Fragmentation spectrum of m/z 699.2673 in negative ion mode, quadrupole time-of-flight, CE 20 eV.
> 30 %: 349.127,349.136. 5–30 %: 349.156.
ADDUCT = [2M-H]-
FORMULA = C19H18N4O3
PRECURSOR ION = C38H35N8O6-
